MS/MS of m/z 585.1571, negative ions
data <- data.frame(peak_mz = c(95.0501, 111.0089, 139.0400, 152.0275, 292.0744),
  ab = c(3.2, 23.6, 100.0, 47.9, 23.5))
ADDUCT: [2M-H]-
NEUTRAL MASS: 293.0819
FORMULA: C15H16ClNO3
RDBE: 8
SMILES: C1(CC(=O)N2CCc3ccc(Cl)cc32)(C(=O)O)CCC1
INSTRUMENT: Bruker timsTOF Pro 2
COLLISION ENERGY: 40 eV
CCS: 227.5
